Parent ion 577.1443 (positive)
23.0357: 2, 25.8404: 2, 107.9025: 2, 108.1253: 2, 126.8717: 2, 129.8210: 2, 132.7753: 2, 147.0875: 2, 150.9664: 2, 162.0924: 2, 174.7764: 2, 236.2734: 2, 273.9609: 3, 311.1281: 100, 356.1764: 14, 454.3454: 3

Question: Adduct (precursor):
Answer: [2M+Na]+
Question: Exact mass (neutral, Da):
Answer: 277.0773
Question: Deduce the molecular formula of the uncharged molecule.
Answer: C14H15NO3S
Question: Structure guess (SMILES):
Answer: COC1CN(C(=O)c2csc3ccccc23)CC1O
Question: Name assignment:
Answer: rac-(3R,4R)-1-(1-benzothiophene-3-carbonyl)-4-methoxypyrrolidin-3-ol
Question: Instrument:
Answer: Bruker timsTOF Pro 2
Question: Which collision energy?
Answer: 60 eV
Question: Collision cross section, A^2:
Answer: 285.2
